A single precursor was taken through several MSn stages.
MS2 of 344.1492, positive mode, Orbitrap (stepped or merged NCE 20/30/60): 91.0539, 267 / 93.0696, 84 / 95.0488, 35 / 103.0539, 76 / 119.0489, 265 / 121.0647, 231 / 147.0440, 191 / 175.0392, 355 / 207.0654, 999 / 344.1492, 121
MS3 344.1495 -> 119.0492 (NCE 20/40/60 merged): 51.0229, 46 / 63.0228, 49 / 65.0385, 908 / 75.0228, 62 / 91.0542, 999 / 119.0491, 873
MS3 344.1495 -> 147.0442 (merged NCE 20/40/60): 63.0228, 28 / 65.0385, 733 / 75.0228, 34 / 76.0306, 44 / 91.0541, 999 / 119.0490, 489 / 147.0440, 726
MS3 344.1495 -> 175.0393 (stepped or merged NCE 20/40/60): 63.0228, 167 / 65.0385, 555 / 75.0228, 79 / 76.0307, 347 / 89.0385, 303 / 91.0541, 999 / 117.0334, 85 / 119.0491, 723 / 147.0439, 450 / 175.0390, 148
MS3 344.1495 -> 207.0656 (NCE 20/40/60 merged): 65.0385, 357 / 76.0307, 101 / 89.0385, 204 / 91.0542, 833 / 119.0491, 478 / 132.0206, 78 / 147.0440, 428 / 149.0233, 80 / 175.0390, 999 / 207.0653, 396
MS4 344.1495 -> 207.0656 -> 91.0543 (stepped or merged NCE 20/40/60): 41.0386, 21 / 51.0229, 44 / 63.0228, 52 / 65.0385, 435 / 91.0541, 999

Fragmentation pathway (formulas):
C19H22NO5+ -(C11H15NO4)-> C8H7O+
C19H22NO5+ -(C10H15NO3)-> C9H7O2+
C19H22NO5+ -(C9H15NO2)-> C10H7O3+
C19H22NO5+ -(C8H11NO)-> C11H11O4+ -(C4H4O4)-> C7H7+
{"adduct": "[M+H]+", "formula": "C19H21NO5", "smiles": "COc1cc(C=CC(=O)NCCc2ccc(O)cc2)cc(OC)c1O", "name": "N-Trans-Sinapoyltyramine", "reported_from": "Raphanus sativus, Lindera glauca"}
